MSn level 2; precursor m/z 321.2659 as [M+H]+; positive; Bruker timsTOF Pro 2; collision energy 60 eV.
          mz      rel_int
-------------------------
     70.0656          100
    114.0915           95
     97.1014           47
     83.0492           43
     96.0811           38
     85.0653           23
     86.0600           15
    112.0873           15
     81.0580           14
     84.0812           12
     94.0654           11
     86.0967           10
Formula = C18H32N4O
Name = N-[(5-ethyl-4-methyl-4H-1,2,4-triazol-3-yl)methyl]-4-methyl-N-[(oxolan-2-yl)methyl]cyclohexan-1-amine
Smiles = CCc1nnc(CN(CC2CCCO2)C2CCC(C)CC2)n1C
